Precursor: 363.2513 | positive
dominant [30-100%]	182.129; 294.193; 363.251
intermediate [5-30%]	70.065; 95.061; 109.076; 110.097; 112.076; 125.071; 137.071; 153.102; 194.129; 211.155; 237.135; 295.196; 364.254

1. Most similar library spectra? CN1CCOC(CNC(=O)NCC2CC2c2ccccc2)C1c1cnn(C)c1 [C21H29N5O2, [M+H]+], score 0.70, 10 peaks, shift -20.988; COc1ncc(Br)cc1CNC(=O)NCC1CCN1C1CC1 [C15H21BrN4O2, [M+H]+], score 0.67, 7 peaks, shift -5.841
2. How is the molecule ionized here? [M+H]+
3. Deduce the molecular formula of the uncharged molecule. C18H30N6O2
4. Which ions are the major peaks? 294.193 C14H24N5O2+, 194.129 C10H16N3O+, 182.129 C9H16N3O+
5. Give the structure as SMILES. C1CN(C)C(c2cnn(C)c2)C(CNC(=O)NCC2CCN2C2CC2)O1
6. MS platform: Bruker timsTOF Pro 2
7. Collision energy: 20/40/60 eV combined
8. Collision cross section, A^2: 192.1
